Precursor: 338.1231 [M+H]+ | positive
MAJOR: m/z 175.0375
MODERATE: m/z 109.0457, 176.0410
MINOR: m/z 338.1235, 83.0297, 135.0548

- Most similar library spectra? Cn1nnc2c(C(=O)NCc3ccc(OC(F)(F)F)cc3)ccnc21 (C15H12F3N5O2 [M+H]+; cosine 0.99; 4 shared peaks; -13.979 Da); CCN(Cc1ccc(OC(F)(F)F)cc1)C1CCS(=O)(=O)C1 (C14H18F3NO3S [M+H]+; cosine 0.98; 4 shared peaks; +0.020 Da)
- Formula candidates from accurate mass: C7H16ClF4N9 (+1.5 ppm), C15H14F3N5O (+2.3 ppm), C12H18F3N5OS (-7.7 ppm); 58 CHNOPSFCl formulas within 10 ppm
- Chemical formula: C15H14F3N5O
- Which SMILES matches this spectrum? CCn1cnc2c(NCc3cccc(OC(F)(F)F)c3)ncnc21
- MS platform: Bruker timsTOF Pro 2
- Collision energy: 40 eV
- Collision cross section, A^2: 172.2
